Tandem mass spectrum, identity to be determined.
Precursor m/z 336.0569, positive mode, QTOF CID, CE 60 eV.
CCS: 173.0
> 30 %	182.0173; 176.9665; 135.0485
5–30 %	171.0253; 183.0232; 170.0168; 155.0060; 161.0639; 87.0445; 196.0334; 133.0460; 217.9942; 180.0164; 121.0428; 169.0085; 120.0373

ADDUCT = [M+H]+
NEUTRAL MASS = 335.0491
FRAGMENTS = 217.9942 C9H7Cl2FN+, 196.0334 C10H8ClFN+, 182.0173 C9H6ClFN+, 176.9665 C7H4Cl2F+, 170.0168 C8H6ClFN+, 155.0060 C8H5ClF+, 120.0373 C8H5F+, 87.0445 C4H7O2+
FORMULA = C14H16Cl2FNO3
GROUPS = carboxylic acid; tertiary amine; benzene ring; morpholine; aryl fluoride; aryl chloride
SMILES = O=C(O)CCCN1CCOC(c2cc(F)c(Cl)cc2Cl)C1
